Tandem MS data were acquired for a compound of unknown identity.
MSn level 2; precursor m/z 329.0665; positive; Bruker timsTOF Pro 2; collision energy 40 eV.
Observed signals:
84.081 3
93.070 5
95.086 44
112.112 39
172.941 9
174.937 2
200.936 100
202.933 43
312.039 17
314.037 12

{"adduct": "[M+H]+", "neutral_mass": "328.0587", "precursor_ion": "C14H19BrFN2O+", "fragments": "312.039 C14H16BrFNO+; 200.936 C7H3BrFO+; 172.941 C6H3BrF+; 112.112 C7H14N+; 95.086 C7H11+; 93.070 C7H9+; 84.081 C5H10N+", "neutral_losses": "H3N (ammonia) to 312.039", "diagnostic_ions": "84.081 = tetrahydropyridinium (piperidine type)", "formula": "C14H18BrFN2O", "rdbe": "6", "groups": "amide, primary amine, benzene ring, piperidine, aryl fluoride, aryl bromide", "smiles": "CC(N)C1CCCCN1C(=O)c1cc(F)cc(Br)c1"}
